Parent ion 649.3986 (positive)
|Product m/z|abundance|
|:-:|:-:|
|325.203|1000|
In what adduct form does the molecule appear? [2M+H]+
Exact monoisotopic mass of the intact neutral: 324.1950
Empirical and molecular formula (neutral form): C19H24N4O
Fragmentation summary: 325.203 C19H25N4O+
Instrument: Bruker timsTOF Pro 2
CE: 20 eV
CCS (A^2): 281.6
